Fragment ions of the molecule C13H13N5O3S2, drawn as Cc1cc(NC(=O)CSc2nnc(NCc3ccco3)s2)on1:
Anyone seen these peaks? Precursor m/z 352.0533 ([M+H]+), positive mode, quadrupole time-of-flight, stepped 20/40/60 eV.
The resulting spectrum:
81.0345 100
254.0062 77
99.0560 5
173.9803 4
352.0535 3
CCS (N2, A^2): 183.3
